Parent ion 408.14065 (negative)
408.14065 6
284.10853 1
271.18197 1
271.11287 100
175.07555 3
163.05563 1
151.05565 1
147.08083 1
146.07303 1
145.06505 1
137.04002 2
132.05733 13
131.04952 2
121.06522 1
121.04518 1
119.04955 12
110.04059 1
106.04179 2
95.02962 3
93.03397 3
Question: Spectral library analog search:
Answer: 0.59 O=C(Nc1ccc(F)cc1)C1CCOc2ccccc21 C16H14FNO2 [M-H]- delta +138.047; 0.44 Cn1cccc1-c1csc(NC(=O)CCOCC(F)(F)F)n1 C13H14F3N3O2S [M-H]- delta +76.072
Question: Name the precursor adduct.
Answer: [M-H]-
Question: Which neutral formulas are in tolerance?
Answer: C14H27F3NO7P (+0.5 ppm), C20H20FN7S (-1.4 ppm), C24H21F2NO3 (-2.5 ppm), C12H29Cl2N5O6 (-3.8 ppm); 74 CHNOPSFCl formulas within 5 ppm
Question: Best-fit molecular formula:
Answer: C24H21F2NO3
Question: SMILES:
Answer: O=C1C(CCC(O)c2ccc(F)cc2)C(c2ccc(O)cc2)N1c1ccc(F)cc1
Question: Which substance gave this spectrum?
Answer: Ezetimibe
Question: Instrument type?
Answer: Orbitrap ID-X
Question: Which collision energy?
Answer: stepped or merged NCE 15/20/60
